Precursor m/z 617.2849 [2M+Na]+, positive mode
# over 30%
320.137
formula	C17H19N3O2
instrument	Bruker timsTOF Pro 2
collision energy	stepped 20/40/60 eV
ccs	237.6
